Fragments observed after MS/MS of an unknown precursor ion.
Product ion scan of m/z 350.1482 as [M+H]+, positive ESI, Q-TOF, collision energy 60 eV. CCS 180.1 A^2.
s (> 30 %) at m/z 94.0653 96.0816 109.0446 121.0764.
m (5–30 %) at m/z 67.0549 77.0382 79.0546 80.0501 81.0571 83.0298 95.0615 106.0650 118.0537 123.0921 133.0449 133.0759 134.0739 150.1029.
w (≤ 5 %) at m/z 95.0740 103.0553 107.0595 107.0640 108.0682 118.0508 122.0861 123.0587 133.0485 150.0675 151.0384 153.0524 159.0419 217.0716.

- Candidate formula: C18H18F3N3O
- Top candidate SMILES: CC1CN(C(=O)CC(c2ccccc2)C(F)(F)F)Cc2cncnc21
